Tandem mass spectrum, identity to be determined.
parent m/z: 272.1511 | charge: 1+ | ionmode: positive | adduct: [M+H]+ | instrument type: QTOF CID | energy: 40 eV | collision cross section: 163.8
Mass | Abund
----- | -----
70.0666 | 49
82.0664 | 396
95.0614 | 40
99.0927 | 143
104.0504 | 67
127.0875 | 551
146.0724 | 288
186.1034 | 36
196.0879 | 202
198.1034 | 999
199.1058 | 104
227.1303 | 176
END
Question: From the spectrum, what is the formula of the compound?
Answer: C14H17N5O
Question: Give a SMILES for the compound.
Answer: NC(=O)CN1CCCC1c1nc(-c2ccccc2)n[nH]1
